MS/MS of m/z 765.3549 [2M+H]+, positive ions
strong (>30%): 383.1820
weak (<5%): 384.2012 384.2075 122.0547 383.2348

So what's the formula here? C17H21F3N6O
Which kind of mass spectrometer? Bruker timsTOF Pro 2
CE: 60 eV
Collision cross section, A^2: 290.8
